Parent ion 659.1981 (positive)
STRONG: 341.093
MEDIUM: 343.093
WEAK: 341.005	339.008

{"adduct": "[2M+Na]+", "formula": "C16H18N2O3S", "precursor_ion": "C32H36N4NaO6S2+", "fragments": "341.093 C16H18N2NaO3S+", "instrument": "Bruker timsTOF Pro 2", "collision_energy": "20/40/60 eV combined", "ccs": "250.9"}
